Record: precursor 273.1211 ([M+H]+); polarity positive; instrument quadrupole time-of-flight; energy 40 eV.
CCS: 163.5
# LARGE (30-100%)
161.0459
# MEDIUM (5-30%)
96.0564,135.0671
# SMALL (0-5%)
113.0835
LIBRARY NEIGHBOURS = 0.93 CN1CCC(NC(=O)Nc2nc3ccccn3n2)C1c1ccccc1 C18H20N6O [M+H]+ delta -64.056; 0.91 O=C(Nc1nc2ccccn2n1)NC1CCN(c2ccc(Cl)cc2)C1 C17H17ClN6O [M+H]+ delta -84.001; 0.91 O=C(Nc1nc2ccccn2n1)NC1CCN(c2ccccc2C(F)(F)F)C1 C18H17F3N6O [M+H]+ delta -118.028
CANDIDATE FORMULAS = C11H12N8O (+1.5 ppm), C10H16F4N2O2 (-3.6 ppm), C10H22ClFN2OS (+4.7 ppm), C15H16N2O3 (-8.3 ppm), C7H18ClFN6O2 (-9.4 ppm); 25 CHNOPSFCl formulas within 10 ppm
FORMULA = C11H12N8O
GROUPS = urea, pyridine
SMILES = [nH]1nc(C)nc1CNC(=O)Nc1nc2ccccn2n1
